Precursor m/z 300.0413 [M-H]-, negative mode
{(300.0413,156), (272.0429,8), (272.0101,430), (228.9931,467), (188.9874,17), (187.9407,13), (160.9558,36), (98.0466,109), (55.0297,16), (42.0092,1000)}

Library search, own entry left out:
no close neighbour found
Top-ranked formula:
C11H13Cl2N5O
Rings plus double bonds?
7
Present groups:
benzene ring, aryl chloride
Molecular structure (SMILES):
CCOc1c(Cl)cc(Cl)cc1CNc1nnnn1C
Which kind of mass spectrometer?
Orbitrap ID-X
CE:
NCE 20%
